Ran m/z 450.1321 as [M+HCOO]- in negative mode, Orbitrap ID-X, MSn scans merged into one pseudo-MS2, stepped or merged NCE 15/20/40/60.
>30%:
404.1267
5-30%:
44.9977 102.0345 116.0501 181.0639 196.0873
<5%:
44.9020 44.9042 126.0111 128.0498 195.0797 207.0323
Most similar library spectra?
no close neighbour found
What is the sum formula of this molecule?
C22H20ClN5O
Which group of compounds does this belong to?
Piperazines
Connectivity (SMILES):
N#Cc1ccc(Cn2cncc2CN2CCN(c3cccc(Cl)c3)C(=O)C2)cc1
